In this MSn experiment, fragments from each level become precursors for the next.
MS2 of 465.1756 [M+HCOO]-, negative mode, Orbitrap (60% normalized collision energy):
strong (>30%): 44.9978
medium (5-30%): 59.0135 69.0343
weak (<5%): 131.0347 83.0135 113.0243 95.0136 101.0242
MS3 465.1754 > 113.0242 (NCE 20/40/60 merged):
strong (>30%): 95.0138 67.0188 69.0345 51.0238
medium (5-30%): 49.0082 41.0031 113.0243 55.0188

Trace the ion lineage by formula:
C23H29O10- -(C18H24O7)-> C5H5O3-
Question: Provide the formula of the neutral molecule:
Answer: C22H28O8
Question: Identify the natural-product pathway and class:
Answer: Terpenoids; Sesquiterpenoids; Germacrane sesquiterpenoids
Question: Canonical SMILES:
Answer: C=C1C(=O)OC2C=C(C)C(OC(C)=O)CC=C(C)CC(OC(=O)C(=CCO)CO)C12
Question: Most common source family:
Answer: Asteraceae
